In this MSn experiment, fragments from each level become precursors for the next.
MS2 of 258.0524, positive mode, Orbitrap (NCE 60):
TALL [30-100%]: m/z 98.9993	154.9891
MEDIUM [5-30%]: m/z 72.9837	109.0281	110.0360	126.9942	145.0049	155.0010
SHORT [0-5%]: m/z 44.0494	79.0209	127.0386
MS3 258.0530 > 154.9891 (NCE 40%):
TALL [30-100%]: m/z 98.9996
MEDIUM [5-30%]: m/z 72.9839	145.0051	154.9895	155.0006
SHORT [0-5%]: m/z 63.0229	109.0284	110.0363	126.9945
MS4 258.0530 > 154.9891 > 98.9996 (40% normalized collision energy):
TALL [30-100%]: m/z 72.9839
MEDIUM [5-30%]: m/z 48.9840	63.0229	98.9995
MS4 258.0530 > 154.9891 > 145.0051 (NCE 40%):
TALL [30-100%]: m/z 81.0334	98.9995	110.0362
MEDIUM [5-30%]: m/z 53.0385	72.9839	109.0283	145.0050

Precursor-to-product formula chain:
C11H13ClNO4+ -(C4H9NO2)-> C7H4ClO2+ -(C2O2)-> C5H4Cl+
Precursor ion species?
[M+H]+
Empirical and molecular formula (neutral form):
C11H12ClNO4
Structure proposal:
CN(CCC(=O)O)C(=O)c1cc(O)ccc1Cl
